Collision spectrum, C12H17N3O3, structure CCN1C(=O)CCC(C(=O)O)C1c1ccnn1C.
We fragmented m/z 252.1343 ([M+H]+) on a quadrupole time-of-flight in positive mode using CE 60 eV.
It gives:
83.061 : 100 [C4H7N2+]; 80.050 : 76 [C5H6N+]; 105.045 : 51 [C6H5N2+];
98.060 : 33 [C5H8NO+]; 94.065 : 31 [C6H8N+]; 119.061 : 31 [C7H7N2+];
145.040 : 27 [C8H5N2O+]; 92.050 : 20 [C6H6N+]
